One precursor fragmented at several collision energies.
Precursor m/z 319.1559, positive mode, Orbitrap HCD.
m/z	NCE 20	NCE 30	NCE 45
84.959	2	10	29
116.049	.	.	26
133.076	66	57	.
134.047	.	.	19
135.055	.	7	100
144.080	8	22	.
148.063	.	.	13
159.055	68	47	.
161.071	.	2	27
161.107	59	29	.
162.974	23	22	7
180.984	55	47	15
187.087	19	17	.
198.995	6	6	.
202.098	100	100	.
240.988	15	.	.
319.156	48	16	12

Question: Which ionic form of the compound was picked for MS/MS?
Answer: [M+H]+
Question: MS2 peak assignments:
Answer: 202.098 C11H12N3O+; 187.087 C11H11N2O+; 161.107 C10H13N2+; 161.071 C9H9N2O+; 159.055 C9H7N2O+; 144.080 C10H10N+; 133.076 C8H9N2+; 116.049 C8H6N+
Question: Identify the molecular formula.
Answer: C19H18N4O
Question: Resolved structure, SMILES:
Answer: O=C(NCCn1ccc2ccccc21)Nc1c[nH]c2ccccc12
